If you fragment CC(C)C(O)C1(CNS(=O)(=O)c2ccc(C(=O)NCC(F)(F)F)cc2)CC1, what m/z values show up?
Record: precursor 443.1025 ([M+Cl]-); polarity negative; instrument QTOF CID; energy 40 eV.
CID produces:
peak_list = [(217.0596, 28), (218.0435, 9), (266.0122, 7, "C9H7F3NO3S-"), (282.1154, 11), (343.1640, 18), (367.1132, 9, "C17H20FN2O4S-"), (387.1187, 10, "C17H21F2N2O4S-"), (407.1268, 100, "C17H22F3N2O4S-")]
Collision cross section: 190.0
